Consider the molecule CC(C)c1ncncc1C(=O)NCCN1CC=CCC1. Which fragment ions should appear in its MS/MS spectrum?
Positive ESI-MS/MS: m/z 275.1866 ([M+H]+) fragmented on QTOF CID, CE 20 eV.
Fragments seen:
84.082 <75> [C5H10N+]
110.097 <23> [C7H12N+]
149.071 <38> [C8H9N2O+]
192.114 <999> [C10H14N3O+]
221.141 <99> [C11H17N4O+]
275.187 <564> [C15H23N4O+]
Ion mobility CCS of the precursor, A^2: 169.2
